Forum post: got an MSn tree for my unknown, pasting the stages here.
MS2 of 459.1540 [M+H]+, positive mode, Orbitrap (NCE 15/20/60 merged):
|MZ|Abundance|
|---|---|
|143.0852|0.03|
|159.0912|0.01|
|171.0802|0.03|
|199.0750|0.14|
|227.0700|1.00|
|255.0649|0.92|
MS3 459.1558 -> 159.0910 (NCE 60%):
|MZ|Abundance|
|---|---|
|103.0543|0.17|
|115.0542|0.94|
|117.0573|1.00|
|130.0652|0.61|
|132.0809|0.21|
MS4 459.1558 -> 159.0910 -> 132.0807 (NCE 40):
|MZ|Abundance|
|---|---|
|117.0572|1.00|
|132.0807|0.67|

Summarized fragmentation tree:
C26H23N2O6+ -(C16H12O6)-> C10H11N2+ -(CHN)-> C9H10N+
- Neutral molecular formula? C26H22N2O6
- Annotated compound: EiM07-29544
- Structure, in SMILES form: Cc1coc2cc3oc(=O)c(CC(=O)NC(Cc4c[nH]c5ccccc45)C(=O)O)c(C)c3cc12
